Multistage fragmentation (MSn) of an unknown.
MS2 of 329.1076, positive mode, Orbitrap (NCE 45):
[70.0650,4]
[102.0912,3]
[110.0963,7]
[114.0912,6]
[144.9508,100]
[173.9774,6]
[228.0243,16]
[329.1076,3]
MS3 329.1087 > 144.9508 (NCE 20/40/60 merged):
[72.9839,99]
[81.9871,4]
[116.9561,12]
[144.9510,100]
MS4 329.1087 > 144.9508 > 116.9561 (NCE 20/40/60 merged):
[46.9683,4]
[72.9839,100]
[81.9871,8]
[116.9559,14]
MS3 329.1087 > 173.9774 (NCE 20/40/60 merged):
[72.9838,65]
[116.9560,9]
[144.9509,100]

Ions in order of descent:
C15H22ClN2O2S+ -(C10H20N2O)-> C5H2ClOS+ -(CO)-> C4H2ClS+
C15H22ClN2O2S+ -(C9H17NO)-> C6H5ClNOS+
{"adduct": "[M+H]+", "formula": "C15H21ClN2O2S", "smiles": "C1CC(N2CCC(OC)C2)CCN1C(=O)c1ccc(Cl)s1"}
